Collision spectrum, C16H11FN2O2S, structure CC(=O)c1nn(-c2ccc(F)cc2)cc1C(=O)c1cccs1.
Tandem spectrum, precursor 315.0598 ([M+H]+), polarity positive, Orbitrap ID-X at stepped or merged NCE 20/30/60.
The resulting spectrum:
43.0179 28
122.0400 3
189.0459 11
231.0566 100
249.0672 7
315.0607 5
